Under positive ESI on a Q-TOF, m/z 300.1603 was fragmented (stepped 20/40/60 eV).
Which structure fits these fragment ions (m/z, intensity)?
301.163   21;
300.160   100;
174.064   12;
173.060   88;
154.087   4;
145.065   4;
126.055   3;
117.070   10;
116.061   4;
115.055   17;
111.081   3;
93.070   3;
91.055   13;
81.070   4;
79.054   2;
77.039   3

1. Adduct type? [M+H]+
2. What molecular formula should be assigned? C18H21NO3
3. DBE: 9
4. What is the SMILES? Cc1cc2occ(C(=O)N3CCC4(CCOC4)C3)c2cc1C
5. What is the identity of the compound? 7-(5,6-dimethyl-1-benzofuran-3-carbonyl)-2-oxa-7-azaspiro[4.4]nonane
